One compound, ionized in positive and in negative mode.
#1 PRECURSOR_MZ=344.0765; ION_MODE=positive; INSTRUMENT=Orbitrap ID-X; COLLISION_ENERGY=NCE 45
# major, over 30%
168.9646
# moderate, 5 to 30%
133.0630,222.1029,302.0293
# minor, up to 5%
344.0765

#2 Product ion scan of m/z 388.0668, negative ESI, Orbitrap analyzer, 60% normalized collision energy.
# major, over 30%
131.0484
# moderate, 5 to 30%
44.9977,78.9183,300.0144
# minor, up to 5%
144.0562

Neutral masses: 343.0692 from 344.0765 as [M+H]+; 343.0686 from 388.0668 as [M+HCOO]-.
- Predicted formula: C17H18BrN3
- Assign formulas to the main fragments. from the [M+HCOO]- precursor, 300.0144 C14H11BrN3-; 144.0562 C8H6N3-; 131.0484 C7H5N3-; 78.9183 Br-
- Identify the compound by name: N-[(4-BROMOPHENYL)METHYL]-1-(PROPAN-2-YL)-1H-1,3-BENZODIAZOL-2-AMINE
- Can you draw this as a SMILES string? CC(C)n1c(NCc2ccc(Br)cc2)nc2ccccc21
